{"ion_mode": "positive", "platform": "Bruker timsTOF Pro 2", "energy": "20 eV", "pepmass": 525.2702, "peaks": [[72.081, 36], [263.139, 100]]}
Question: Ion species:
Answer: [2M+H]+
Question: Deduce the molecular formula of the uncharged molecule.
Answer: C14H18N2O3
Question: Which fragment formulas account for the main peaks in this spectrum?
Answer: 263.139 C14H19N2O3+; 72.081 C4H10N+
Question: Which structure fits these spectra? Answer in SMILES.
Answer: COC(=O)c1cccc(CNC(=O)NC2CC2C)c1
